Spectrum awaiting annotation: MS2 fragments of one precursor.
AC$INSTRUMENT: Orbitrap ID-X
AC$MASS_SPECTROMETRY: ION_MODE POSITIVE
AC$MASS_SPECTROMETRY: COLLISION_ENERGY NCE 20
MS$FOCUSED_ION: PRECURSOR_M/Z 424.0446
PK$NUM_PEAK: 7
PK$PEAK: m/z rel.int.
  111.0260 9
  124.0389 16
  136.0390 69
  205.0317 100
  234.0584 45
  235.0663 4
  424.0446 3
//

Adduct [M+H]+ -> M = 424.0446 - 1.0073 = 423.0373 Da
Elemental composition C19H18ClNO4S2 (+1.8 ppm, RDBE 11), picked from 139 formulas within 5 ppm.
Product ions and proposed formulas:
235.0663 C12H13NO2S+, loss of C7H6ClO2S
234.0584 C12H12NO2S+, loss of C7H7ClO2S
205.0317 C11H9O2S+, loss of C8H10ClNO2S
136.0390 C7H6NO2+, loss of C12H13ClO2S2
124.0389 C6H6NO2+, loss of C13H13ClO2S2
111.0260 C6H7S+, loss of C13H12ClNO4S
Bond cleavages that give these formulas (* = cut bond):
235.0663 *Cc1ccc(C(=O)NCCc2cccs2)o1
234.0584 *Cc1ccc(C(=O)NCCc2cccs2)o1
111.0260 *CCc1cccs1
Taken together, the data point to O=C(NCCc1cccs1)c1ccc(CS(=O)(=O)Cc2ccccc2Cl)o1 (C19H18ClNO4S2).
